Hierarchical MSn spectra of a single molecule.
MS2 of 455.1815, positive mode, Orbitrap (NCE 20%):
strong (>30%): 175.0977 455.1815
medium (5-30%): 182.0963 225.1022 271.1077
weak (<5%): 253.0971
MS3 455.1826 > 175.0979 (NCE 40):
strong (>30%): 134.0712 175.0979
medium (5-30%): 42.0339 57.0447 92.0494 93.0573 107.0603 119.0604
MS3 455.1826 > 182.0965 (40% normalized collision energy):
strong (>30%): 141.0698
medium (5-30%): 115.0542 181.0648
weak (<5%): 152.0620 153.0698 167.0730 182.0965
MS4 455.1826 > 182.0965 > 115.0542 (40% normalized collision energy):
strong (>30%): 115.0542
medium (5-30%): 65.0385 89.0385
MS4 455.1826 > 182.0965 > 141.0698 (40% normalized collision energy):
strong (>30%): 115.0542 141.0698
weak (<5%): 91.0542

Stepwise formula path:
C25H23N6O3+ -(C16H12N2O3)-> C9H11N4+
C25H23N6O3+ -(C12H11N5O3)-> C13H12N+ -(C2H3N)-> C11H9+
ADDUCT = [M+H]+
FORMULA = C25H22N6O3
SMILES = Cc1nc(-c2ccc(NC(=O)CN3C(=O)NC(C)(c4ccc5ccccc5c4)C3=O)cc2)n[nH]1
